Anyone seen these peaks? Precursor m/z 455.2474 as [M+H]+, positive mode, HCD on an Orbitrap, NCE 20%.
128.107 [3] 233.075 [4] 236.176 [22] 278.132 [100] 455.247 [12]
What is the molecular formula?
C25H34N4O2S
Assign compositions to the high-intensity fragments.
278.132 C14H20N3OS+; 236.176 C13H22N3O+; 233.075 C12H13N2OS+
Putative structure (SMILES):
CN(C)CCCCC(=O)Nc1ccc(NC(=S)NC(=O)c2ccc(C(C)(C)C)cc2)cc1
What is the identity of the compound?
Tenovin-6
